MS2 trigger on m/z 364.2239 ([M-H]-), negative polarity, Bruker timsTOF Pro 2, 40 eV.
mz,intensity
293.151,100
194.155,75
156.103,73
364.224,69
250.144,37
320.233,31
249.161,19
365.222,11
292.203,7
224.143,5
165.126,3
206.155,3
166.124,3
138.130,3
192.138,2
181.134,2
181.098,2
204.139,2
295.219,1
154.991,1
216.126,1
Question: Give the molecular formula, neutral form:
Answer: C19H31N3O4
Question: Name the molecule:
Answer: 3-{1-[1-(pyrrolidine-1-carbonyl)piperidine-3-carbonyl]piperidin-3-yl}propanoic acid
Question: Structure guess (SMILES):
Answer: O=C(O)CCC1CCCN(C(=O)C2CCCN(C(=O)N3CCCC3)C2)C1
